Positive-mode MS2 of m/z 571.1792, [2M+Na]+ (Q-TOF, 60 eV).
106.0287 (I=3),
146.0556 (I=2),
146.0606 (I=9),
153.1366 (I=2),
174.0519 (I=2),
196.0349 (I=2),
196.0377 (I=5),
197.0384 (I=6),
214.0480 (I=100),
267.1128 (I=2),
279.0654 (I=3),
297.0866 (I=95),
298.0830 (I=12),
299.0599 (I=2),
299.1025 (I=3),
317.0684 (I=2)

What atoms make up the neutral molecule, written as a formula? C14H14N2O4. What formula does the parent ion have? C28H28N4NaO8+. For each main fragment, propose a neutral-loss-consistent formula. 196.0377 C10H7NNaO2+, 146.0606 C9H8NO+. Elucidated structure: O=C(CN1Cc2ccccc2C1=O)NC1(C(=O)O)CC1. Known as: 1-[2-(1-oxo-2,3-dihydro-1H-isoindol-2-yl)acetamido]cyclopropane-1-carboxylic acid.
